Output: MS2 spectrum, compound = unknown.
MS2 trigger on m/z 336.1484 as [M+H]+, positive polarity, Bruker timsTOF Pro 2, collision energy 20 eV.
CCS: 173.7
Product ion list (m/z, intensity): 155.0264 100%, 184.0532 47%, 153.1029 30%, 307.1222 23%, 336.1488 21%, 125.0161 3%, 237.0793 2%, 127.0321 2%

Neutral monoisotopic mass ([M+H]+): 336.1484 - 1.0073 = 335.1411 Da
The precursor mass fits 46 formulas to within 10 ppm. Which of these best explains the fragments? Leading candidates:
C17H22ClN3O2 +3.2 ppm, 100%
C16H22N3O3P +3.7 ppm, 100%
C15H18FN5O3 +5.2 ppm, 100%
C13H20F3N5S +5.9 ppm, 100%
Fragments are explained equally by C17H22ClN3O2 and C16H22N3O3P; identified formula C17H22ClN3O2 (+3.2 ppm, RDBE 8).
Top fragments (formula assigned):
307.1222 C16H20ClN2O2+, loss of CH3N
184.0532 C9H11ClNO+, loss of C8H12N2O
155.0264 C8H8ClO+, loss of C9H15N3O
153.1029 C8H13N2O+, loss of C9H10ClNO
125.0161 C7H6Cl+, loss of C10H17N3O2; chlorobenzyl
The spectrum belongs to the C17H22ClN3O2 compound COc1cccc(Cl)c1CNCC1CCOC1c1ccnn1C.
